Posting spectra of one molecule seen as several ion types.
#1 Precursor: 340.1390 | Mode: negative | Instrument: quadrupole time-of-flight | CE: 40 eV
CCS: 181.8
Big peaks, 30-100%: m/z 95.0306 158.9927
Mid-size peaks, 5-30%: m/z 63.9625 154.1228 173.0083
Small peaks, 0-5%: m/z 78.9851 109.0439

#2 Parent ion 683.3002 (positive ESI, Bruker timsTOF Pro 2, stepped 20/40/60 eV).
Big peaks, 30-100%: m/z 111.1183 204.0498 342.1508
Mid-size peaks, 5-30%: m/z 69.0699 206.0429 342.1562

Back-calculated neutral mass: 341.1463 from 340.1390 as [M-H]-, 341.1465 from 683.3002 as [2M+H]+.
Which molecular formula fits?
C17H24FNO3S
Main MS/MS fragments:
from the [M-H]- precursor, 173.0083 C7H6FO2S-, 158.9927 C6H4FO2S-, 154.1228 C9H16NO-, 95.0306 C6H4F-, 63.9625 O2S-
Annotated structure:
C1CC(C)(C)CCC1C(=O)NCCS(=O)(=O)c1ccc(F)cc1
